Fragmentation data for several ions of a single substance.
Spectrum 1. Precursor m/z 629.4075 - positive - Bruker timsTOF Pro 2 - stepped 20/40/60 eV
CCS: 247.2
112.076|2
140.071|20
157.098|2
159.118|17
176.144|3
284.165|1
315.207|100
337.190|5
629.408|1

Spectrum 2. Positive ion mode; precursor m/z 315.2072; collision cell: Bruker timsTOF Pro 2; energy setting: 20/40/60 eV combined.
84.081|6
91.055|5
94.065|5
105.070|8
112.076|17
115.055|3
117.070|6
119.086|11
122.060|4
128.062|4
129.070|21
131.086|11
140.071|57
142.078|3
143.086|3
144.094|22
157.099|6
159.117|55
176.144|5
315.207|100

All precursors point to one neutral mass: 314.2001 from 629.4075 as [2M+H]+, 314.1999 from 315.2072 as [M+H]+.
Question: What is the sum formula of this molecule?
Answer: C19H26N2O2
Question: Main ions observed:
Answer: from the [M+H]+ precursor, 159.117 C12H15+, 144.094 C11H12+, 140.071 C7H10NO2+, 129.070 C10H9+, 112.076 C6H10NO+
Question: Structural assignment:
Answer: Cc1ccc(C2CCCN2C(=O)C2CCN(C)C(=O)C2)cc1C
Question: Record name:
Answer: 4-[2-(3,4-dimethylphenyl)pyrrolidine-1-carbonyl]-1-methylpiperidin-2-one
